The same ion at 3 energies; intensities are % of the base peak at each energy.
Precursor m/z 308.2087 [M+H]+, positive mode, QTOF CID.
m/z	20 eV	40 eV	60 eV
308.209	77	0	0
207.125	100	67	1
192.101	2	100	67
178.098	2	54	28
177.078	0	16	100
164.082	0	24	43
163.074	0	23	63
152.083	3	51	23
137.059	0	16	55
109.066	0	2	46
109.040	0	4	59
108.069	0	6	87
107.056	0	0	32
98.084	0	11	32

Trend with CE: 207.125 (C10H15N4O+) dominant early, 177.078 (C8H9N4O+) dominant late.
1. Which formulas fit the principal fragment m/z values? 207.125 C10H15N4O+, 178.098 C9H12N3O+, 177.078 C8H9N4O+, 164.082 C8H10N3O+, 152.083 C7H10N3O+, 109.040 C5H5N2O+, 108.069 C6H8N2+, 98.084 C5H10N2+
2. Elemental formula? C15H25N5O2
3. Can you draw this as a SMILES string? CCC(C)NC(=O)CN1CCN(c2cncc(OC)n2)CC1
